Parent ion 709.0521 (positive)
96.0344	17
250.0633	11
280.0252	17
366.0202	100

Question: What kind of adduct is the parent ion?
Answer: [2M+Na]+
Question: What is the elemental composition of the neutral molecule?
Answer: C14H15Cl2N3OS
Question: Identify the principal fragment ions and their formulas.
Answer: 366.0202 C14H15Cl2N3NaOS+
Question: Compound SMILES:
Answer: CC(NC(=O)N(C)Cc1cscn1)c1ccc(Cl)cc1Cl
Question: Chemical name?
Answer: 1-[(1R)-1-(2,4-dichlorophenyl)ethyl]-3-methyl-3-[(1,3-thiazol-4-yl)methyl]urea
Question: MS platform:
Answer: Bruker timsTOF Pro 2
Question: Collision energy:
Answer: 20/40 eV combined
Question: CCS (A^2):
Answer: 232.2
